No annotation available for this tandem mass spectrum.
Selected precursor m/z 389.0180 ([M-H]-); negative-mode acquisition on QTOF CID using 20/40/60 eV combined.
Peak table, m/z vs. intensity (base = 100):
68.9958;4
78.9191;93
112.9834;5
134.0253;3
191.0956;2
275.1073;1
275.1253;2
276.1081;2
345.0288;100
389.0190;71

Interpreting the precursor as [M-H]- gives M = 389.0180 + 1.0073, i.e. 390.0253 Da.
The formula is C14H19BrN2O4S (+1.0 ppm, RDBE 6).
Which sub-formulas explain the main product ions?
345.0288 C13H18BrN2O2S-, loss of carbon dioxide (CO2)
78.9191 Br-, loss of C14H18N2O4S; bromide
In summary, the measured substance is CN(C)C1CCCN(S(=O)(=O)c2cc(Br)cc(C(=O)O)c2)C1, of composition C14H19BrN2O4S.
